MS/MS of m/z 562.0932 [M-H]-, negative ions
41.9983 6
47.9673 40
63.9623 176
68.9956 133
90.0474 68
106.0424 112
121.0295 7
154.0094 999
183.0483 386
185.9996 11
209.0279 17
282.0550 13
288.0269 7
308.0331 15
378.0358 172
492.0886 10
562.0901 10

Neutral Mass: 563.1001
Formula: C25H20F7NO4S
Precursor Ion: C25H19F7NO4S-
Fragments: 183.0483 C9H11O2S-; 90.0474 C7H6-; 68.9956 CF3-; 63.9623 O2S-; 47.9673 OS-
Class: Benzene and substituted derivatives / Biphenyls and derivatives
Groups: amide, sulfone, alcohol, benzene ring, trifluoromethyl, aryl fluoride
Smiles: CCS(=O)(=O)c1ccc(CC(=O)Nc2ccc(-c3ccc(C(O)(C(F)(F)F)C(F)(F)F)cc3F)cc2)cc1
Instrument: Orbitrap ID-X, MSn scans merged into one pseudo-MS2
Collision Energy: NCE 20/30/40/60 merged
